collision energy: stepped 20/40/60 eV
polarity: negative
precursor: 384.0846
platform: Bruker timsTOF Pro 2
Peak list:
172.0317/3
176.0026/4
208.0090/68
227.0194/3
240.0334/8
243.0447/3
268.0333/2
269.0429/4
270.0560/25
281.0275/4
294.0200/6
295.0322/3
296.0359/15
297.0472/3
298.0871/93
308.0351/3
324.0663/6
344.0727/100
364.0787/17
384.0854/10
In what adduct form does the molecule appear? [M-H]-. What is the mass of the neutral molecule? 385.0917. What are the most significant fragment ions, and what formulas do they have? 364.0787 C16H13ClF2N5O-, 344.0727 C16H12ClFN5O-, 324.0663 C16H11ClN5O-. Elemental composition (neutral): C16H15ClF3N5O. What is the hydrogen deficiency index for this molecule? 10. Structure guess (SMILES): CCn1nc(C)cc1C(=O)Nc1nc2c(Cl)cccc2n1CC(F)(F)F.
